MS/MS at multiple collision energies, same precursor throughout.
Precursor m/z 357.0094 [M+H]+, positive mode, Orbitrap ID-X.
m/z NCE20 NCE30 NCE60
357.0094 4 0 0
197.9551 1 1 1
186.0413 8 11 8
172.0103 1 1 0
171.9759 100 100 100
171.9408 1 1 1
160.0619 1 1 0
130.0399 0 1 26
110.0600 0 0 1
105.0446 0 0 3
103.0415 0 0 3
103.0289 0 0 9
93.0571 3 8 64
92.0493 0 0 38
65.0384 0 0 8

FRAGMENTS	186.0413 C8H4N5O+; 171.9759 C6H7BrN+; 93.0571 C6H7N+; 92.0493 C6H6N+
FORMULA	C14H9BrN6O
CLASS	Benzene and substituted derivatives / N-phenylureas
SMILES	N#Cc1ccc(NC(=O)Nc2ccccc2Br)c2n[nH]nc12
